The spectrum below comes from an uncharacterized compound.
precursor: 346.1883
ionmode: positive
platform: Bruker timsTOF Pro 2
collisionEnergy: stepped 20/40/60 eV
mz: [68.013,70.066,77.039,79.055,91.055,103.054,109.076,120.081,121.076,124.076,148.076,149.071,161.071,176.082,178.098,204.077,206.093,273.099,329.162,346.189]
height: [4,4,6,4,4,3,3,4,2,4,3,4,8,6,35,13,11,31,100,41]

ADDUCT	[M+H]+
FORMULA	C17H23N5O3
SMILES	CCC(C)c1cc(C(=O)N2CCCC(c3cc(C(N)=O)[nH]n3)C2)on1
